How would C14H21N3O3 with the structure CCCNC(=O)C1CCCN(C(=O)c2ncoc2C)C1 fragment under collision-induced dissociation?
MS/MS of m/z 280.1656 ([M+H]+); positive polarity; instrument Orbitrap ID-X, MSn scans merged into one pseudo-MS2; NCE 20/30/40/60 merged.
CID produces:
43.0179;7% "C2H3O+"
68.0129;18% "C3H2NO+"
82.0650;3% "C5H8N+"
84.0807;5% "C5H10N+"
110.0236;14% "C5H4NO2+"
111.0916;3% "C6H11N2+"
128.0341;100%
153.1387;63% "C9H17N2+"
193.0974;6% "C10H13N2O2+"
221.0925;32% "C11H13N2O3+"
262.1555;4% "C14H20N3O2+"
280.1660;31% "C14H22N3O3+"
